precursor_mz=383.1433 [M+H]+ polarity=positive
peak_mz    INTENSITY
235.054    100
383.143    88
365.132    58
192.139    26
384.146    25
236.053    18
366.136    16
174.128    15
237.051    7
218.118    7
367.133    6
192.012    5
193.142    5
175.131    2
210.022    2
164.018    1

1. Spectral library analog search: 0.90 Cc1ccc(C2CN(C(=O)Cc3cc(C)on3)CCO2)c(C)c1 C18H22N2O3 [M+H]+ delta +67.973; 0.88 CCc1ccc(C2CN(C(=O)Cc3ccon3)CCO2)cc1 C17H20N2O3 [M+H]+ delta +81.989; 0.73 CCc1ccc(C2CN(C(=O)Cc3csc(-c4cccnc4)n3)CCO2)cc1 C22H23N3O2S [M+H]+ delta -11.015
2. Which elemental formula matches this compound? C21H22N2O3S
3. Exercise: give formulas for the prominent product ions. 365.132 C21H21N2O2S+, 192.139 C12H18NO+, 174.128 C12H16N+
4. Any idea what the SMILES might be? CCc1ccc(C2CN(C(=O)Cc3coc(-c4cccs4)n3)CCO2)cc1
5. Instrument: Bruker timsTOF Pro 2
6. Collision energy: 20 eV
7. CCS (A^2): 199.5
